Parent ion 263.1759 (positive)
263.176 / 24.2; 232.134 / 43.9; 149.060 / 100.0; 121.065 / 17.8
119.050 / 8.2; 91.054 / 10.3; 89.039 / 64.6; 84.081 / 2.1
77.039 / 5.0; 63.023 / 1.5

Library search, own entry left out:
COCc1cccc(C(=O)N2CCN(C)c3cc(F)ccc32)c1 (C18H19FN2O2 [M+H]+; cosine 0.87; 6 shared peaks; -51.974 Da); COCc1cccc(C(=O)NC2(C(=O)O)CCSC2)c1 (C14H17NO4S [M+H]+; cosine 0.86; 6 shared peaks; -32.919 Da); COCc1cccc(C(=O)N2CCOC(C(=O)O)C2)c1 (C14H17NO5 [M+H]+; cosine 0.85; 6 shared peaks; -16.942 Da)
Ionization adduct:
[M+H]+
Predicted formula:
C15H22N2O2
Structure, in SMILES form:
CNC1CCCN(C(=O)c2cccc(COC)c2)C1
Putative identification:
1-[3-(methoxymethyl)benzoyl]-N-methylpiperidin-3-amine
Instrument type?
Bruker timsTOF Pro 2
Which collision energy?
20/40/60 eV combined
Collision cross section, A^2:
165.9
